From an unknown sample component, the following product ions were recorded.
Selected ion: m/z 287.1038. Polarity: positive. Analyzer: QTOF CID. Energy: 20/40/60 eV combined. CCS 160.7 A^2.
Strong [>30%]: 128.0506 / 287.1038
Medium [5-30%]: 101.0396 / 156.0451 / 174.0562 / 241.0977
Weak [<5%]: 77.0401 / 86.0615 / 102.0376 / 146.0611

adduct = [M+H]+
formula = C15H14N2O4
name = 4-(isoquinoline-1-carbonyl)morpholine-3-carboxylic acid
smiles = O=C(O)C1COCCN1C(=O)c1nccc2ccccc12
